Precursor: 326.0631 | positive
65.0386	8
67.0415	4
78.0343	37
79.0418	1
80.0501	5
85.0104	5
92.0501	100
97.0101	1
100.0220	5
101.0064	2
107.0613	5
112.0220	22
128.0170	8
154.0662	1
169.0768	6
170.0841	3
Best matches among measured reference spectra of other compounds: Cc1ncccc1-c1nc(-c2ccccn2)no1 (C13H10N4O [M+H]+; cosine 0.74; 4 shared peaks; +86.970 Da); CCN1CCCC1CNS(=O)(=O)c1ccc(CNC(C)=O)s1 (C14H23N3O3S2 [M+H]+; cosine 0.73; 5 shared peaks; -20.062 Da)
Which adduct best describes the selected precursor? [M+H]+
Candidate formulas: C13H15N3O3S2 (+1.0 ppm), C8H15F4N3O2S2 (+5.1 ppm), C13H18ClF2NS2 (+6.5 ppm); 81 CHNOPSFCl formulas within 10 ppm
Which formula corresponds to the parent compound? C13H15N3O3S2
Major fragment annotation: 112.0220 C5H6NS+, 107.0613 C6H7N2+, 92.0501 C6H6N+, 85.0104 C4H5S+, 80.0501 C5H6N+, 78.0343 C5H4N+
State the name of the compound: N-[(5-{[(pyridin-2-yl)methyl]sulfamoyl}thiophen-2-yl)methyl]acetamide
Elucidated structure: CC(=O)NCc1ccc(S(=O)(=O)NCc2ccccn2)s1
Which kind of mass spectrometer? Bruker timsTOF Pro 2
Which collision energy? 60 eV
CCS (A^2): 166.3
